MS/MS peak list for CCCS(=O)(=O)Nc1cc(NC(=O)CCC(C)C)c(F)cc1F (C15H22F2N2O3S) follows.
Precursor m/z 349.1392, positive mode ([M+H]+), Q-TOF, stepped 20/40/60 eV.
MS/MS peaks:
- intense (>30%): 116.031, 144.050, 349.140 [C15H23F2N2O3S+]
- moderate (5-30%): 81.070 [C6H9+], 125.051 [C6H6FN2+], 143.042 [C6H5F2N2+], 191.009 [C6H5F2N2OS+], 241.115 [C12H15F2N2O+], 251.067 [C9H13F2N2O2S+], 289.082 [C12H15F2N2O2S+]
- faint (<5%): 79.055 [C6H7+], 98.040, 99.081 [C6H11O+], 128.031 [C6H4F2N+], 165.046 [C8H6FN2O+], 214.105 [C11H14F2NO+]
